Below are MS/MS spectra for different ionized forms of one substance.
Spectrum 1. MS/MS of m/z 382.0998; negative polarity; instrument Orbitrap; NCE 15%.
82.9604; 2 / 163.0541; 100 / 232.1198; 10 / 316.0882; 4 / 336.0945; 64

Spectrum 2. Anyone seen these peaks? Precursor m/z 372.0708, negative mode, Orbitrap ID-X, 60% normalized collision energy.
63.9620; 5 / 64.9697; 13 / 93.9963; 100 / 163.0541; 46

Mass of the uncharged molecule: 337.1016 from 382.0998 as [M+HCOO]-; 337.1014 from 372.0708 as [M+Cl]-.
Which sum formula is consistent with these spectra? C11H17F2N5O3S
Assigned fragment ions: from the [M+HCOO]- precursor, 336.0945 C11H16F2N5O3S-, 316.0882 C11H15FN5O3S-, 163.0541 C5H11N2O2S-
Can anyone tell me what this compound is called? N-[5-(difluoromethyl)-1-methyl-1H-pyrazol-4-yl]-3-(methylsulfamoyl)pyrrolidine-1-carboxamide
Any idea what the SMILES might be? O=S(=O)(NC)C1CCN(C(=O)Nc2cnn(C)c2C(F)F)C1
